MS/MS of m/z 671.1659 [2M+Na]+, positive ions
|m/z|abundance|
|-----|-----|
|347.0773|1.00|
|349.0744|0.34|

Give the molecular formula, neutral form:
C15H17ClN2O4
Looking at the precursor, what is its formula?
C30H34Cl2N4NaO8+
MS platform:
Bruker timsTOF Pro 2
CE:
stepped 20/40/60 eV
CCS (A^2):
247.9
